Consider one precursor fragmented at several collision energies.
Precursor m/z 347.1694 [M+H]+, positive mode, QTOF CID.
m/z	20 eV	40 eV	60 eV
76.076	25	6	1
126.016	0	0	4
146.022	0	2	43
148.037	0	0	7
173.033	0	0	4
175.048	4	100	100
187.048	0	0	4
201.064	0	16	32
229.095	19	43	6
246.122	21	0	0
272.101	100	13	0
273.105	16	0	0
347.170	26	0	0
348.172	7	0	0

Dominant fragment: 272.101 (C12H13F3N3O+) at low energy, 175.048 (C7H6F3N2+) at high energy.
Q: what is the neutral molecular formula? C15H21F3N4O2. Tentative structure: CC(CO)NC(=O)NC1CCN(c2ccc(C(F)(F)F)cn2)CC1. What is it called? 3-(1-hydroxypropan-2-yl)-1-{1-[5-(trifluoromethyl)pyridin-2-yl]piperidin-4-yl}urea.
